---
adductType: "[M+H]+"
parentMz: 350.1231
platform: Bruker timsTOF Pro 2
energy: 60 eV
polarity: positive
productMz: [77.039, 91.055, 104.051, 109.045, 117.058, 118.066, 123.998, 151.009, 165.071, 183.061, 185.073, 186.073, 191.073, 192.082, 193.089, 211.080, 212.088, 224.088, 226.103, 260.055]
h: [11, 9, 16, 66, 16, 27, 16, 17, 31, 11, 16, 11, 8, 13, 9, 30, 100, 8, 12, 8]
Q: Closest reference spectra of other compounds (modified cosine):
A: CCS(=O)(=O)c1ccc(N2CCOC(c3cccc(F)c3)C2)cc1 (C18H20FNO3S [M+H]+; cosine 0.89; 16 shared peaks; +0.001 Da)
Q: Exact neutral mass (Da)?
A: 349.1148
Q: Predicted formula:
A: C18H20FNO3S
Q: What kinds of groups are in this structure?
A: sulfone; aniline nitrogen; benzene ring; morpholine; aryl fluoride
Q: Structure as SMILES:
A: CCS(=O)(=O)c1ccc(N2CCOC(c3ccccc3F)C2)cc1
